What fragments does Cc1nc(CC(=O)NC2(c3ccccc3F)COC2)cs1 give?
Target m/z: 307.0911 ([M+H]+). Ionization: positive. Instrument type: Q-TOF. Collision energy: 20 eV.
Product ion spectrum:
Ion m/z | Abundance % | Ion
103.055 | 4 | 
109.045 | 3 | C7H6F+
112.022 | 29 | 
123.061 | 23 | C8H8F+
133.046 | 2 | C9H6F+
139.033 | 100 | 
150.072 | 17 | C9H9FN+
151.056 | 45 | C9H8FO+
157.044 | 34 | 
158.028 | 3 | 
168.083 | 8 | C9H11FNO+
289.082 | 11 | C15H14FN2OS+
307.092 | 87 | C15H16FN2O2S+
